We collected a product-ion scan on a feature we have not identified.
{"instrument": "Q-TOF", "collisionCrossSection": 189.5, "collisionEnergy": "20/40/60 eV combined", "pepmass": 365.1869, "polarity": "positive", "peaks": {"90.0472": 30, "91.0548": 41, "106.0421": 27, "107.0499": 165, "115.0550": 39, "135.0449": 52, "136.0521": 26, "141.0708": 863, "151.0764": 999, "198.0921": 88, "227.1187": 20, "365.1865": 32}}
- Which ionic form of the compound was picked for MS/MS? [M+H]+
- Give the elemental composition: C22H24N2O3
- Molecular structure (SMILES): c1(OC)ccc(CNC(=O)N(C)Cc2ccc3ccccc3c2)cc1OC
